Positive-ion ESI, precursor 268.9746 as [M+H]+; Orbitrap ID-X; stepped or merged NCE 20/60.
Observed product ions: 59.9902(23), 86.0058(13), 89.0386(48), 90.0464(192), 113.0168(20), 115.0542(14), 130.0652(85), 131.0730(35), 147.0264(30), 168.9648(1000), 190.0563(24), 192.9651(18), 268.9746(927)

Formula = C10H9BrN2S
Smiles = Nc1ncc(Cc2ccc(Br)cc2)s1
